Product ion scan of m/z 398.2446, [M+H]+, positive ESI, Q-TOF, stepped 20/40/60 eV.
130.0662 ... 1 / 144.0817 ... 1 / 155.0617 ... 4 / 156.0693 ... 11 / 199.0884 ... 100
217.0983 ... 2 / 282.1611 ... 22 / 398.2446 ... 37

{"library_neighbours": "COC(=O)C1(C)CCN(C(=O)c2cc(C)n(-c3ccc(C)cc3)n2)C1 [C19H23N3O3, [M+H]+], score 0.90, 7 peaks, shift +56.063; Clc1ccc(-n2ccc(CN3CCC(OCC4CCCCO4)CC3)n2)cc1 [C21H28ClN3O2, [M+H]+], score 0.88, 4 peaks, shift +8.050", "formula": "C23H31N3O3", "fragments": "282.1611 C17H20N3O+, 199.0884 C12H11N2O+, 156.0693 C10H8N2+, 155.0617 C10H7N2+", "groups": "amide, benzene ring, piperidine, pyrazole", "smiles": "Cc1ccc(-n2nc(C(=O)N3CCC(OCC4CCCCO4)CC3)cc2C)cc1"}
